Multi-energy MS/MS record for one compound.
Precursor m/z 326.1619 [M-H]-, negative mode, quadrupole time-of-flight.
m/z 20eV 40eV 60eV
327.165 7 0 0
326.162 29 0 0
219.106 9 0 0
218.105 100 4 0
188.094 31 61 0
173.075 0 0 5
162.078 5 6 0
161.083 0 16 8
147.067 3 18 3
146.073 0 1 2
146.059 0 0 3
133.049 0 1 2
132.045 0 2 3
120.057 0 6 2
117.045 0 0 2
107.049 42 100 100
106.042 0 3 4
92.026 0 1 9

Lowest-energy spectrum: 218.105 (C10H12N5O-) on top. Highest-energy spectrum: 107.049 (C7H7O-) on top.
Identify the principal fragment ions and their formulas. 218.105 C10H12N5O-, 188.094 C9H10N5-, 161.083 C8H9N4-, 147.067 C7H7N4-, 107.049 C7H7O-
Formula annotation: C17H21N5O2
Name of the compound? 1-({5-ethyl-[1,2,4]triazolo[1,5-a]pyrimidin-7-yl}amino)-3-(3-methylphenoxy)propan-2-ol
Structure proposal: CCc1cc(NCC(O)COc2cccc(C)c2)n2ncnc2n1
